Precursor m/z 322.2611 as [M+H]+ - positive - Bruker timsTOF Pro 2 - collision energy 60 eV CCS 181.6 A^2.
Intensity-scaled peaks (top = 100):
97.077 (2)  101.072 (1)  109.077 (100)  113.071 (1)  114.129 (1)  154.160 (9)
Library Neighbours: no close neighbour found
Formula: C17H31N5O
Groups: tertiary amine, urea, piperidine, pyrazole
Name: 3-[(1,5-dimethyl-1H-pyrazol-4-yl)methyl]-1-[1-(3,5-dimethylpiperidin-1-yl)propan-2-yl]urea
Smiles: Cc1c(CNC(=O)NC(C)CN2CC(C)CC(C)C2)cnn1C
